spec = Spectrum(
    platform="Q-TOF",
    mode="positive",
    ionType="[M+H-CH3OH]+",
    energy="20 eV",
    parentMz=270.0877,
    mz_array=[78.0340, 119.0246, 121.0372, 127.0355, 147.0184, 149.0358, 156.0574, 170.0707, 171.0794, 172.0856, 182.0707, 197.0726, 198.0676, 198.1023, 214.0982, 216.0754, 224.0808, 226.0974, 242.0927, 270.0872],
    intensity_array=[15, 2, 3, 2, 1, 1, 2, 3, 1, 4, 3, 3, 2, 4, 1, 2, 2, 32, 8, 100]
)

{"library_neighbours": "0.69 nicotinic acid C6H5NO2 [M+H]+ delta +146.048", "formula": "C15H15N3O4", "smiles": "c1(C(=O)OC)ncccc1NC(=O)c1noc2c1CCCC2"}
